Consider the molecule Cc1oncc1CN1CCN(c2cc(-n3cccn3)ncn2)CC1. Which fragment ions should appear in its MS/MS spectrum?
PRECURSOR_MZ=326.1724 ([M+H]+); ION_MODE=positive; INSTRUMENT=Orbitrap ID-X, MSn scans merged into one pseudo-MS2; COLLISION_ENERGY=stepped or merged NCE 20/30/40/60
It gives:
43.018:145 54.034:581[C3H4N+] 93.045:80[C5H5N2+] 96.044:601[C5H6NO+] 188.093:870[C9H10N5+] 214.109:80[C11H12N5+] 231.135:982[C11H15N6+] 326.172:999[C16H20N7O+]
